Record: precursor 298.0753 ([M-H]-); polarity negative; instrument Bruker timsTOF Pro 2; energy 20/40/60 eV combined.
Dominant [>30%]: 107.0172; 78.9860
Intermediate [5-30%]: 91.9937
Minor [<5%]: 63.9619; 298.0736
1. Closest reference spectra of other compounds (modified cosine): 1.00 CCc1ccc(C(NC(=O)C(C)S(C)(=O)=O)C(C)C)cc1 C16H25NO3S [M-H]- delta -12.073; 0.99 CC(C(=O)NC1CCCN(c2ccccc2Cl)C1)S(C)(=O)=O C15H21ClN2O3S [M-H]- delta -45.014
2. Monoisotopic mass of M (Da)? 299.0827
3. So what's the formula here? C13H17NO5S
4. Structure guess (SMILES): CC(C(=O)NCc1ccc2c(c1)OCCO2)S(C)(=O)=O
